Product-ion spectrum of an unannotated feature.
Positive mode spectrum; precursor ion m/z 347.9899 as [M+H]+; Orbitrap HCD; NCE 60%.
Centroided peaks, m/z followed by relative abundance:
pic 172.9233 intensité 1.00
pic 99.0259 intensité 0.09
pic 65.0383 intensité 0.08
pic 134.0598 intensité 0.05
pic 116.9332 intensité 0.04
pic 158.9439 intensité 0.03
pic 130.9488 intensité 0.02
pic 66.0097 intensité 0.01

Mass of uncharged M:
346.9827
Deduce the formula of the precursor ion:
C12H15BrNO4S+
Q: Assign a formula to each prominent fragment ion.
172.9233 C5H2BrO2+, 134.0598 C8H8NO+, 116.9332 C3H2Br+, 99.0259 C5H7S+
Calculated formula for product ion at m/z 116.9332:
C3H2Br+
Loss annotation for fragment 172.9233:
C7H13NO2S
Molecular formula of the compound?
C12H14BrNO4S
Key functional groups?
ester; amide; methoxy; thioether; pyrrolidine; furan; aryl bromide
Enter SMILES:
COC(=O)CSC1CCN(C(=O)c2ccc(Br)o2)C1
